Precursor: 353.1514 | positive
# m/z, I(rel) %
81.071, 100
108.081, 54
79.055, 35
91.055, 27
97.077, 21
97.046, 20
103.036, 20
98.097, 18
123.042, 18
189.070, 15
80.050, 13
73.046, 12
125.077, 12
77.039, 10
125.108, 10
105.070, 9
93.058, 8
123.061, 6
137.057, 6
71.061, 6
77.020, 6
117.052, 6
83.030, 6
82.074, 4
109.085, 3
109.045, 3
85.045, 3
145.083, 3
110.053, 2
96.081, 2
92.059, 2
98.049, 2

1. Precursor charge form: [M+H]+
2. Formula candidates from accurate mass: C15H23F3N2O2S (+2.5 ppm), C10H19ClF2N10 (-2.7 ppm), C10H24ClF3N6S (+5.0 ppm), C18H20N6S (-8.2 ppm); 73 CHNOPSFCl formulas within 10 ppm
3. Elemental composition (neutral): C15H23F3N2O2S
4. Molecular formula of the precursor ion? C15H24F3N2O2S+
5. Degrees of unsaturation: 4
6. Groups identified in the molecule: nitrile; sulfonamide; trifluoromethyl
7. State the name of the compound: 1-(1-cyanocyclopentyl)-N-[(1S,2S)-2-(2,2,2-trifluoroethyl)cyclohexyl]methanesulfonamide
8. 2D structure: N#CC1(CS(=O)(=O)NC2CCCCC2CC(F)(F)F)CCCC1
9. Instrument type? Bruker timsTOF Pro 2
10. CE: 60 eV
11. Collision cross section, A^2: 175.4
